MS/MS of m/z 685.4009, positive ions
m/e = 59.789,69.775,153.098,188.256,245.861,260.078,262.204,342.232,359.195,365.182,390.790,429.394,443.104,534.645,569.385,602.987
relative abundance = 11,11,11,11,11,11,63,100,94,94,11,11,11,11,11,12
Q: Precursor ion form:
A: [2M+H]+
Q: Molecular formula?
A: C17H30N2O3S
Q: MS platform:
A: Bruker timsTOF Pro 2
Q: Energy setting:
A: 40 eV
Q: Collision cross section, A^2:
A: 255.2
